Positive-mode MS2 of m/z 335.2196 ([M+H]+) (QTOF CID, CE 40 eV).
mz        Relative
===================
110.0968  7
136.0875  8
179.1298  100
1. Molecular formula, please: C16H26N6O2
2. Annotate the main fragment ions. 179.1298 C9H15N4+; 136.0875 C7H10N3+; 110.0968 C7H12N+
3. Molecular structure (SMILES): C1(Cn2cncn2)CCCN(CC(=O)NC2CCCCNC2=O)C1
